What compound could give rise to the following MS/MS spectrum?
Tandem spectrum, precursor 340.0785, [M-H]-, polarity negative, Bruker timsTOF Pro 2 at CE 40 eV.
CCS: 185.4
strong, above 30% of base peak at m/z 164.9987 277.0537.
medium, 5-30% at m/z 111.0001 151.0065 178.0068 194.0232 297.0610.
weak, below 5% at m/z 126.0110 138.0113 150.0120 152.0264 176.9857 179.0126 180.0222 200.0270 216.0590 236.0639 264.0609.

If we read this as [M-H]-, the neutral should be 340.0785 + 1.0073 = 341.0858 Da.
formula_candidates=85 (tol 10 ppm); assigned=C14H14ClF2N5O; error=+0.8 ppm; rdbe=9
Given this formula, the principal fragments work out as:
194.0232 C7H5ClN5-, loss of C7H8F2O
179.0126 C7H4ClN4-, loss of C7H9F2NO
178.0068 C9H5ClNO-, loss of C5H8F2N4
Fragment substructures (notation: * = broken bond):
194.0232 *Nc1ccc(Cl)cc1-c1nnn[nH]1
179.0126 *c1ccc(Cl)cc1-c1nnn[nH]1
Assigned: N-[4-chloro-2-(1H-1,2,3,4-tetrazol-5-yl)phenyl]-2-(3,3-difluorocyclopentyl)acetamide / C14H14ClF2N5O / [nH]1nnnc1-c1cc(Cl)ccc1NC(=O)CC1CCC(F)(F)C1
FYI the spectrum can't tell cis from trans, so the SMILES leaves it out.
